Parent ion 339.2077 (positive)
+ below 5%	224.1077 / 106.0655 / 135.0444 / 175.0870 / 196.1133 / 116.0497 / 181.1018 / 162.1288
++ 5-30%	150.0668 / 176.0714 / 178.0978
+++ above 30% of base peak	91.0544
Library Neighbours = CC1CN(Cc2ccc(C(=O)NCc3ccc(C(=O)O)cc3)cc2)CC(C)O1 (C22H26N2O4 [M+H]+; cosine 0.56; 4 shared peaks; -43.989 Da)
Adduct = [M+H]+
Candidate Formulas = C21H26N2O2 (+2.9 ppm), C15H28F2N2O4 (-3.8 ppm), C16H26F4N2O (+6.8 ppm); 29 CHNOPSFCl formulas within 10 ppm
Formula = C21H26N2O2
Rdbe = 10
Smiles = CCC(C)N(Cc1ccccc1)C(=O)c1ccc(CNC(C)=O)cc1
Instrument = Bruker timsTOF Pro 2
Collision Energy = 40 eV
Ccs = 184.9
